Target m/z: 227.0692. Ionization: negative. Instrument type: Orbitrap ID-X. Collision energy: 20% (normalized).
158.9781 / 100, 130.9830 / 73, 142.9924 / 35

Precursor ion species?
[M+Cl]-
Exact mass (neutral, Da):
192.0998
Elemental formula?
C8H16O5
